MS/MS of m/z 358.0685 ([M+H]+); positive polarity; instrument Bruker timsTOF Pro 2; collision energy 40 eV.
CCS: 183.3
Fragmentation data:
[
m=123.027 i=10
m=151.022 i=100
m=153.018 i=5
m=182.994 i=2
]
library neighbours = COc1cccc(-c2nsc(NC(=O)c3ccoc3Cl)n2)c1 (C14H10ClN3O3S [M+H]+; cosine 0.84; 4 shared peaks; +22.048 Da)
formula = C17H15N3O2S2
fragments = 151.022 C8H7OS+; 123.027 C7H7S+
groups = amide, methoxy, thioether, benzene ring
smiles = COc1cccc(-c2nsc(NC(=O)c3ccccc3SC)n2)c1
